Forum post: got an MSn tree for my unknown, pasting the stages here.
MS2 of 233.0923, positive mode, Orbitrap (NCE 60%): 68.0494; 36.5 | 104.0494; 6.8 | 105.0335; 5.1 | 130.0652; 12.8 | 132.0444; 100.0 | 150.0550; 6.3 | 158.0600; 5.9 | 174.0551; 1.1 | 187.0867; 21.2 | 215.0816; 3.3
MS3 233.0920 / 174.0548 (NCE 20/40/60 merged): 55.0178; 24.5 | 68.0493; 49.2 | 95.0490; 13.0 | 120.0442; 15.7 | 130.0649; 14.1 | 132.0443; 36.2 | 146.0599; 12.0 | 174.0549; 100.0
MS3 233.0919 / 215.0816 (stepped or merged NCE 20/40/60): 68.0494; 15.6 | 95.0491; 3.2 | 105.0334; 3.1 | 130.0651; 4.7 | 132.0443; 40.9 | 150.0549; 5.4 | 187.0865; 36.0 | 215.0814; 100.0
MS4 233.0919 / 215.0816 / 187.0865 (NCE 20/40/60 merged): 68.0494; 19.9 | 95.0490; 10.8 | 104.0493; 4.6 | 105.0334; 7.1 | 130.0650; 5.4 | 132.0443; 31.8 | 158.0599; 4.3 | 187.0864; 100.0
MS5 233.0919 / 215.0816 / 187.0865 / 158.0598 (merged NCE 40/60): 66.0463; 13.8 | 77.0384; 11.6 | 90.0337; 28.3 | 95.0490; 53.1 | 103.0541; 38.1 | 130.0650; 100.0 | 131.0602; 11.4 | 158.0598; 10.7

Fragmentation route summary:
C12H13N2O3+, minus C2H5NO gives C10H8NO2+
C12H13N2O3+, minus H2O gives C12H11N2O2+, minus CO gives C11H11N2O+, minus CH3N gives C10H8NO+
ADDUCT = [M+H]+
FORMULA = C12H12N2O3
SMILES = Cn1c(CCC(=O)O)nc2ccccc2c1=O
